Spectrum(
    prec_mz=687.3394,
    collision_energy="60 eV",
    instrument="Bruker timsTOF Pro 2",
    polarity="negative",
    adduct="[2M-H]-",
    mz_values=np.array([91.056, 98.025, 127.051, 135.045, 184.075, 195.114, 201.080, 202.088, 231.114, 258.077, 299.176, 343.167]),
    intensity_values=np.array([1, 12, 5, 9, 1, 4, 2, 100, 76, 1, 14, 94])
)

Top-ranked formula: C19H24N2O4
Note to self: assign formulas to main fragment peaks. 343.167 C19H23N2O4-; 299.176 C18H23N2O2-; 231.114 C13H15N2O2-; 202.088 C12H12NO2-; 98.025 C4H4NO2-
Annotation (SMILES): O=C1CC(C(=O)NCCc2ccc(C(=O)O)cc2)CN1C1CCCC1
Annotated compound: 4-{2-[(1-cyclopentyl-5-oxopyrrolidin-3-yl)formamido]ethyl}benzoic acid
